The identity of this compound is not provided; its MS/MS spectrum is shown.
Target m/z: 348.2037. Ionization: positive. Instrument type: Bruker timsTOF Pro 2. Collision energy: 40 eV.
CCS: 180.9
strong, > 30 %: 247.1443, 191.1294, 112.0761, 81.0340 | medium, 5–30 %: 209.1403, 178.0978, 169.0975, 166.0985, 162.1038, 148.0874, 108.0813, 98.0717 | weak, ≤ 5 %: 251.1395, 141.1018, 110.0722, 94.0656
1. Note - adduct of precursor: [M+H]+
2. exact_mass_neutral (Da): 347.1957
3. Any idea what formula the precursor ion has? C17H26N5O3+
4. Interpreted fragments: 247.1443 C14H19N2O2+, 209.1403 C10H17N4O+, 191.1294 C10H15N4+, 178.0978 C9H12N3O+, 166.0985 C8H12N3O+, 112.0761 C6H10NO+, 98.0717 C4H8N3+, 81.0340 C5H5O+
5. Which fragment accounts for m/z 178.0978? C9H12N3O+
6. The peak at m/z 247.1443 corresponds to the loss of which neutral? C3H7N3O
7. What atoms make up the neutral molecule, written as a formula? C17H25N5O3
8. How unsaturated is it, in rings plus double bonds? 8
9. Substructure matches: amide; alcohol; tertiary amine; piperidine; furan
10. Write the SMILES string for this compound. N(C)(Cc1ccco1)C(=O)CN1CCCC(O)(Cc2nncn2C)C1
